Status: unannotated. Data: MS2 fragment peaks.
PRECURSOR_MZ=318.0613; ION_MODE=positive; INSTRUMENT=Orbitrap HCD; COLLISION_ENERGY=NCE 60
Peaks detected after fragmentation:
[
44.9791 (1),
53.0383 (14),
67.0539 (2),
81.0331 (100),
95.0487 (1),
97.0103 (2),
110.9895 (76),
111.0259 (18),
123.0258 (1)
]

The [M+H]+ assignment implies a neutral mass of 318.0613 - 1.0073 = 317.0540 Da.
Accurate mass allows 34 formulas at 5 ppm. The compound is C16H15NO2S2 (-1.3 ppm, 10 rings plus double bonds).
Interpreting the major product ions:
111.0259 C6H7S+, loss of C10H9NO2S
110.9895 C5H3OS+, loss of C11H13NOS
81.0331 C5H5O+, loss of C11H11NOS2
53.0383 C4H5+, loss of C12H11NO2S2
Matched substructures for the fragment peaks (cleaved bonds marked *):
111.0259 *CCc1cccs1
110.9895 *C(=O)c1cccs1
81.0331 *Cc1ccoc1
It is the C16H15NO2S2 compound drawn as O=C(c1cccs1)N(CCc1cccs1)Cc1ccoc1.
